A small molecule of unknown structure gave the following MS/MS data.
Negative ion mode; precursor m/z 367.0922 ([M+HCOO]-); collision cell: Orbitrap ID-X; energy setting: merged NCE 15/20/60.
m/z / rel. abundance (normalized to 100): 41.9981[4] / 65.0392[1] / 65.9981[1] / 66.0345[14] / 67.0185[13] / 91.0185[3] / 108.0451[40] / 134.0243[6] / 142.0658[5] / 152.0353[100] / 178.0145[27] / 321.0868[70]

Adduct [M+HCOO]- -> M = 367.0922 - 44.9982 = 322.0940 Da
My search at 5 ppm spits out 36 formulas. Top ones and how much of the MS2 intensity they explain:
C13H14F4N2O3 -0.2 ppm, 100%
C11H11FN8O3 +0.6 ppm, 100%
C18H14N2O4 -4.2 ppm, 100%
Parsimony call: C18H14N2O4 (-4.2 ppm, RDBE 13) beats C13H14F4N2O3, which covers the fragments equally but needs more heteroatom kinds.
Main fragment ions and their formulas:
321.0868 C18H13N2O4-, loss of formic acid from the adduct (CH2O2)
178.0145 C8H4NO4-, loss of C11H11NO2
152.0353 C7H6NO3-, loss of C12H9NO3
134.0243 C7H4NO2-, loss of C12H11NO4
108.0451 C6H6NO-, loss of C13H9NO5
Solution: FzM1.8 (C18H14N2O4), SMILES c1c(O)cc(NC(=O)Nc2ccc3ccccc3c2)cc1C(=O)O.
